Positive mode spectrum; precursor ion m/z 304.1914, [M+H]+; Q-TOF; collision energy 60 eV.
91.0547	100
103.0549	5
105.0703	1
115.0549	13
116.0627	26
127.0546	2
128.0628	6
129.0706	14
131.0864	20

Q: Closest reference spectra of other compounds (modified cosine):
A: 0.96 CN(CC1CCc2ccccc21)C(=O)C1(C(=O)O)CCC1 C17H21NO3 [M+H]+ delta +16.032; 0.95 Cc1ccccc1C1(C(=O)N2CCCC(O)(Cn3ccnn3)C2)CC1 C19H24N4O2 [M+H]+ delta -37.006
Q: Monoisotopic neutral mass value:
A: 303.1834
Q: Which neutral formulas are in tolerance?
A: C18H25NO3 (+2.2 ppm), C8H23F2N7O3 (+3.6 ppm), C13H26ClN5O (+5.1 ppm); 12 CHNOPSFCl formulas within 10 ppm
Q: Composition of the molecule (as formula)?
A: C18H25NO3
Q: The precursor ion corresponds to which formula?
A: C18H26NO3+
Q: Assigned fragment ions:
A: 131.0864 C10H11+; 129.0706 C10H9+; 116.0627 C9H8+; 115.0549 C9H7+; 91.0547 C7H7+
Q: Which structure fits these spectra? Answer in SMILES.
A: O=C(CCOC1CCOCC1)NC1CC(c2ccccc2)C1
